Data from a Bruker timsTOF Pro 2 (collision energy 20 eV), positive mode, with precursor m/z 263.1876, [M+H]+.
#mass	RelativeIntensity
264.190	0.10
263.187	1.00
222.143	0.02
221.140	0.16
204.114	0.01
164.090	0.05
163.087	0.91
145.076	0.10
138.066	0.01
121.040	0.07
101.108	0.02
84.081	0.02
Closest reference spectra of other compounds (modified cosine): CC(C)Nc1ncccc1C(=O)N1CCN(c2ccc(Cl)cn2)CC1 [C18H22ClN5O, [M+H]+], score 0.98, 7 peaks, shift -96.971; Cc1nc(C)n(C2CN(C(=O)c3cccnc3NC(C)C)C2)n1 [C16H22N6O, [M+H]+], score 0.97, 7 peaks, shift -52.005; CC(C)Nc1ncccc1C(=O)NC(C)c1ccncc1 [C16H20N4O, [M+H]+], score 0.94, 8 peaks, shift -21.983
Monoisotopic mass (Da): 262.1794
State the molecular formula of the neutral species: C14H22N4O
Assign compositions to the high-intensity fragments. 221.140 C11H17N4O+; 163.087 C9H11N2O+; 145.076 C9H9N2+; 121.040 C6H5N2O+
Neutral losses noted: C3H6 (propene) to 221.140
Calculate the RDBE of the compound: 6
Give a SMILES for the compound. CC(C)Nc1ncccc1C(=O)N1CCC(N)CC1
